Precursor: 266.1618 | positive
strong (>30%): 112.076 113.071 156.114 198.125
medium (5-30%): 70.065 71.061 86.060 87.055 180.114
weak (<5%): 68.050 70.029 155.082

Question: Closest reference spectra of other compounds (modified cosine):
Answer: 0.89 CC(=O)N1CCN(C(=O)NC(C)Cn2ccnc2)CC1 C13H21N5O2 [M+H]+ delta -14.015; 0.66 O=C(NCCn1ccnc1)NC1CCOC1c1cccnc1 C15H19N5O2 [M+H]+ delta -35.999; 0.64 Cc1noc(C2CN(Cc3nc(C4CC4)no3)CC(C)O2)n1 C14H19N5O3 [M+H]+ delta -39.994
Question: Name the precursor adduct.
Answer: [M+H]+
Question: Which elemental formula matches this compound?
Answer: C12H19N5O2
Question: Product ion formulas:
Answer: 198.125 C9H16N3O2+; 156.114 C7H14N3O+; 112.076 C6H10NO+
Question: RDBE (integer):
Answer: 6
Question: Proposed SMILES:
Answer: CC(=O)N1CCN(C(=O)NCCn2ccnc2)CC1
Question: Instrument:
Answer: Bruker timsTOF Pro 2
Question: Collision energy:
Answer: 40 eV
Question: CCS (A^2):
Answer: 150.8
